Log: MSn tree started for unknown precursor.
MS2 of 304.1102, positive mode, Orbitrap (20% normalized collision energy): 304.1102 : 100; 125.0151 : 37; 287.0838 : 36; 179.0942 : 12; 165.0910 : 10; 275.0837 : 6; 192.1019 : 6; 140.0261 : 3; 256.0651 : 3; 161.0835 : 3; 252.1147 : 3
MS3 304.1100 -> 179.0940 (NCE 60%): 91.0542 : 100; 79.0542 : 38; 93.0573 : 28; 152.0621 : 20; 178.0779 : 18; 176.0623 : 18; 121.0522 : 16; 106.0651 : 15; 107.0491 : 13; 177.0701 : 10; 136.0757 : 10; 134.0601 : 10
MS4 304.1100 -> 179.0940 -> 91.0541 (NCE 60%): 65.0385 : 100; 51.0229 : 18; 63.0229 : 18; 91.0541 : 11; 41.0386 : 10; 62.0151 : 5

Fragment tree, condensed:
C17H19ClNO2+ -(C7H6Cl)-> C10H13NO2+ -(C3H6NO2)-> C7H7+
Q: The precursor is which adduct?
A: [M+H]+
Q: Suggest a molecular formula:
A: C17H18ClNO2
Q: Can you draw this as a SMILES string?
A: COc1cc2c(cc1OC)C(c1ccc(Cl)cc1)NCC2
